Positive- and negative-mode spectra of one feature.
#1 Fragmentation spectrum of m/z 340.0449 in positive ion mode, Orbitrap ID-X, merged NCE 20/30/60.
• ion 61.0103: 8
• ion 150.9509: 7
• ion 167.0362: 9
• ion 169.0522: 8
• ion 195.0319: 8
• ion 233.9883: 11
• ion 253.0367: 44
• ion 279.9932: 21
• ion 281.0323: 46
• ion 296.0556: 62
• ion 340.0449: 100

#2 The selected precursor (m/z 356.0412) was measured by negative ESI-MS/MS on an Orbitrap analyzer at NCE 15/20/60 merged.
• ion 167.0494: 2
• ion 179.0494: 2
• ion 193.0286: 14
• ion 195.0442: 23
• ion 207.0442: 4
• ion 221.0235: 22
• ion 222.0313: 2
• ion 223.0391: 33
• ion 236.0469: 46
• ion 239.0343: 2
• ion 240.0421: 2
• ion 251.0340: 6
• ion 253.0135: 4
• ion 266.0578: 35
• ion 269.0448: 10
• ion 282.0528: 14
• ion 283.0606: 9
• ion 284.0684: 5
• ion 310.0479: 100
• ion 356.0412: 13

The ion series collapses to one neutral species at 357.0482 from 340.0449 as [M+H-H2O]+; 357.0485 from 356.0412 as [M-H]-.
{"formula": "C17H11NO8", "fragments": "from the [M+H-H2O]+ precursor, 296.0556 C16H10NO5+; 281.0323 C15H7NO5+; 253.0367 C14H7NO4+", "class": "Phenanthrenes and derivatives", "np_class": "Alkaloids / Tyrosine alkaloids / Aporphine alkaloids", "smiles": "OC(=O)c1cc2c(c3c1c([N+](=O)[O-])cc1c(OC)cc(O)cc13)OCO2", "name": "Aristolochic acid d"}
